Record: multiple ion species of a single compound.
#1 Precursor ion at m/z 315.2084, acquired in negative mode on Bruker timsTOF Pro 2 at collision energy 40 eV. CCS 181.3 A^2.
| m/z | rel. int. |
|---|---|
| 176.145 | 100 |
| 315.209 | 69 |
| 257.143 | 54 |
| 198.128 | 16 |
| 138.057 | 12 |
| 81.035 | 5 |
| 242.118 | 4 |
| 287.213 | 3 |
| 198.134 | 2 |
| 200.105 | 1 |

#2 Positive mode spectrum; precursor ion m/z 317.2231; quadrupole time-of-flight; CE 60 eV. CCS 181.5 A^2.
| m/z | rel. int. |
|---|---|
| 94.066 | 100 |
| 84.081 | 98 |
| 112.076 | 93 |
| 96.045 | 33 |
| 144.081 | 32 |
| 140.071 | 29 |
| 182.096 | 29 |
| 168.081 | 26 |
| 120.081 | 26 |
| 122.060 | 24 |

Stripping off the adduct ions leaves 316.2157 from 315.2084 as [M-H]-; 316.2158 from 317.2231 as [M+H]+.
Question: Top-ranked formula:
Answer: C19H28N2O2
Question: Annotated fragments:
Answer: from the [M+H]+ precursor, 144.081 C10H10N+; 112.076 C6H10NO+; 96.045 C5H6NO+; 94.066 C6H8N+; 84.081 C5H10N+
Question: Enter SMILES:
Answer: CC(C)c1cccc(C(C)C)c1NC(=O)C1CCN(C)C(=O)C1
Question: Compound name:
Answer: N-[2,6-bis(propan-2-yl)phenyl]-1-methyl-2-oxopiperidine-4-carboxamide
